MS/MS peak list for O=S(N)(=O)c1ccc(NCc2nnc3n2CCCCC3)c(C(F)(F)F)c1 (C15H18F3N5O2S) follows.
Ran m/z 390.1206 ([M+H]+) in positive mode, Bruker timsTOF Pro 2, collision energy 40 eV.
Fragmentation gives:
HIGH [>30%]: 150.103 309.133 325.128 | MID [5-30%]: 96.056 138.104 233.020 289.126 350.109 370.116 | LOW [<5%]: 96.082 123.080 136.088 269.120 305.121 330.103
CCS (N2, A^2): 186.6
